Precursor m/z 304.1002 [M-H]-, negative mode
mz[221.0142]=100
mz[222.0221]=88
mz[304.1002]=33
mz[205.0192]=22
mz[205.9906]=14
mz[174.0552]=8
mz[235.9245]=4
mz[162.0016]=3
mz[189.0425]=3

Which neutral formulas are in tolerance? C13H17F2NO5 (0.0 ppm), C9H13F6N5 (-0.1 ppm), C17H12FN5 (-0.6 ppm), C16H19NO3S (-3.6 ppm); 21 CHNOPSFCl formulas within 5 ppm
Identify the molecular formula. C16H19NO3S
The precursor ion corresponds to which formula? C16H18NO3S-
Write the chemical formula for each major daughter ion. 222.0221 C10H8NO3S-, 221.0142 C10H7NO3S-, 205.9906 C9H4NO3S-, 205.0192 C10H7NO2S-, 174.0552 C10H8NO2-, 162.0016 C8H4NOS-
Please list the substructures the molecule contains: benzene ring, pyridine
Report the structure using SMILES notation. C1CCCC([S+]([O-])c2c(O)c3ccccc3n(C)c2=O)C1
MS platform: Orbitrap ID-X
Collision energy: stepped or merged NCE 20/30/60
